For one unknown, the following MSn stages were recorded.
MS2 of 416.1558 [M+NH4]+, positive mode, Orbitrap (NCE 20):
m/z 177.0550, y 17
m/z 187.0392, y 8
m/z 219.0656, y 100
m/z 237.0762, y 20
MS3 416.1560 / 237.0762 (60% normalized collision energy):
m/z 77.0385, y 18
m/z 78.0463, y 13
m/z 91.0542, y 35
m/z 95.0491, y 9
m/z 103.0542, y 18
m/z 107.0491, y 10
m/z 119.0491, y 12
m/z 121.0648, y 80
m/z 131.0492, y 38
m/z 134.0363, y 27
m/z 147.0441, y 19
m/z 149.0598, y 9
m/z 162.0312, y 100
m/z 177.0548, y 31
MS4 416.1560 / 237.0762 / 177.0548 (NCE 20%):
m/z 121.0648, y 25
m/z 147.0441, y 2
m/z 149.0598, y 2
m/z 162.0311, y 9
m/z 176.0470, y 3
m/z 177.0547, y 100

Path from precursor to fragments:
C18H26NO10+, minus C6H13NO5 gives C12H13O5+, minus C2H4O2 gives C10H9O3+
{"formula": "C18H22O10", "class": "Organic oxygen compounds > Organooxygen compounds > Carbohydrates and carbohydrate conjugates", "smiles": "COc1cc2occc2c(OC2OC(CO)C(O)C(O)C2O)c1CCC(=O)O"}
